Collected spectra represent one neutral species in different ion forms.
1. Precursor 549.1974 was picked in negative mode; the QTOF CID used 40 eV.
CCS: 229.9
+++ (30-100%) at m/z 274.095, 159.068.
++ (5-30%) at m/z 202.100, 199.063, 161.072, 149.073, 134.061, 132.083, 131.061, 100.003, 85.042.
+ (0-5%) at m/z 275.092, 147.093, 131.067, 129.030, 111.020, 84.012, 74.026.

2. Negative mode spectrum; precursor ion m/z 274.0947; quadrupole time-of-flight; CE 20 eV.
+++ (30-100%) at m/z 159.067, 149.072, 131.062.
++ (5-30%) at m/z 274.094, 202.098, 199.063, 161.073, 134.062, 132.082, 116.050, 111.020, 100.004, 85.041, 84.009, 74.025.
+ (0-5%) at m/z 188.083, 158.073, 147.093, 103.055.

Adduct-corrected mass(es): 275.1023 from 549.1974 as [2M-H]-, 275.1020 from 274.0947 as [M-H]-.
Molecular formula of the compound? C12H13N5O3. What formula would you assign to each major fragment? from the [2M-H]- precursor, 274.095 C12H12N5O3-; 199.063 C10H7N4O-; 159.068 C8H7N4-; 100.003 C3H2NO3-. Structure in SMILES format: Cc1ccc(-c2nnn(CC(=O)NCC(=O)O)n2)cc1.
